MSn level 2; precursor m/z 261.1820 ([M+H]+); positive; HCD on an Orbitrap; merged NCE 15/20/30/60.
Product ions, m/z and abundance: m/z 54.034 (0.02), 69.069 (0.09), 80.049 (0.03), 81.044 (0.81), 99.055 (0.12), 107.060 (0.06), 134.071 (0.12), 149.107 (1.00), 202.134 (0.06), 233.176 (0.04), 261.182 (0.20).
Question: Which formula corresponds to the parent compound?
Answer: C13H20N6
Question: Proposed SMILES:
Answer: CNCc1cn(Cc2ccn(C3CCCC3)n2)nn1
